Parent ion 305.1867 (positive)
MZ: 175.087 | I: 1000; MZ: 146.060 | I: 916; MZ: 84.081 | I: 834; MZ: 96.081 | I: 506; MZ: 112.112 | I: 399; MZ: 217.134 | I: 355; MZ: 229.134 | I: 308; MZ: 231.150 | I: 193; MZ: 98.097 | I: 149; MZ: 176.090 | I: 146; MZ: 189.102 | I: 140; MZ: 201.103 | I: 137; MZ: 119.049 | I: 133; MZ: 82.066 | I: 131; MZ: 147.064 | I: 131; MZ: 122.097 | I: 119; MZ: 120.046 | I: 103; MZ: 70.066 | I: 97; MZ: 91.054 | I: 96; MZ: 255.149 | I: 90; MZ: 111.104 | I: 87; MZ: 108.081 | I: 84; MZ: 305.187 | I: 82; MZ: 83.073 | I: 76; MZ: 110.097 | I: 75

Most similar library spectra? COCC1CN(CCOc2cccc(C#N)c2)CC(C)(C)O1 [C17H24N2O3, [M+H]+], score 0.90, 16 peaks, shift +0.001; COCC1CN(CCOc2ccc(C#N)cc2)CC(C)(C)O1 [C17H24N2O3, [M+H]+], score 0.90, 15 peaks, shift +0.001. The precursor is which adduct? [M+H]+. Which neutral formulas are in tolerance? C17H24N2O3 (+2.4 ppm), C15H21FN6 (-5.8 ppm), C17H24F4 (-6.5 ppm), C12H24F4N2O2 (+6.7 ppm), C10H21FN8O2 (+7.5 ppm); 15 CHNOPSFCl formulas within 10 ppm. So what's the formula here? C17H24N2O3. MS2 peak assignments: 175.087 C10H11N2O+, 146.060 C9H8NO+, 112.112 C7H14N+, 96.081 C6H10N+, 84.081 C5H10N+. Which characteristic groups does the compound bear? methoxy, tertiary amine, nitrile, benzene ring, morpholine. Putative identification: 2-{2-[6-(methoxymethyl)-2,2-dimethylmorpholin-4-yl]ethoxy}benzonitrile. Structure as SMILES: COCC1CN(CCOc2ccccc2C#N)CC(C)(C)O1. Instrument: Bruker timsTOF Pro 2. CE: 40 eV. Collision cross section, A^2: 171.6.
